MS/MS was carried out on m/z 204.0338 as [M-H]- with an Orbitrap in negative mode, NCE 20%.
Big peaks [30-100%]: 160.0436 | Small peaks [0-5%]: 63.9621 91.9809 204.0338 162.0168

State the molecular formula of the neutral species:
C7H11NO4S
Which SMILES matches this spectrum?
O=C(O)C1C2CCCN(C2)S1(=O)=O
